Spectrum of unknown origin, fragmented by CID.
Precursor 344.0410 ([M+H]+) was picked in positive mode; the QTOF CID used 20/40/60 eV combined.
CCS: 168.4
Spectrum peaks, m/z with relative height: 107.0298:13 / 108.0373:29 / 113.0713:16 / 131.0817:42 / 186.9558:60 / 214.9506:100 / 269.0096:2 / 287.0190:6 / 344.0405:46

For [M+H]+ the neutral molecule weighs 344.0410 - 1.0073 = 343.0337.
Allowing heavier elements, C13H15BrFN3O2 fits at +1.6 ppm (RDBE 7).
Fragment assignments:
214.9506 C8H5BrFO+, loss of C5H11N3O
186.9558 C7H5BrF+, loss of C6H11N3O2
113.0713 C5H9N2O+, loss of C8H7BrFNO
108.0373 C7H5F+, loss of C6H11BrN3O2
107.0298 C7H4F+, loss of C6H12BrN3O2
All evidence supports C13H15BrFN3O2 with the connectivity CNC(=O)NC1CN(C(=O)c2cc(F)cc(Br)c2C)C1.
